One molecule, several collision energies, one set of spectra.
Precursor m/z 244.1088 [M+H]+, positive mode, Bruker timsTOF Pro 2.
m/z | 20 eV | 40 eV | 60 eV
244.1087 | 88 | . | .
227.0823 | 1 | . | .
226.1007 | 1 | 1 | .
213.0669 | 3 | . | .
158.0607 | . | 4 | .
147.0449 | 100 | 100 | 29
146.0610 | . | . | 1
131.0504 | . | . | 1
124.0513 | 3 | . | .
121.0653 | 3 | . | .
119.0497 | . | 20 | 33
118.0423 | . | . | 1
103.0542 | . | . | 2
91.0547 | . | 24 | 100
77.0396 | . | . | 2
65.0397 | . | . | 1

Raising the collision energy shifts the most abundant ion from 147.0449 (C9H7O2+) to 91.0547 (C7H7+).
Assigned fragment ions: 147.0449 C9H7O2+; 119.0497 C8H7O+; 91.0547 C7H7+
What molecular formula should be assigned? C13H13N3O2
Translate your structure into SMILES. Cn1cc(NC(=O)c2ccc3c(c2)CCO3)cn1
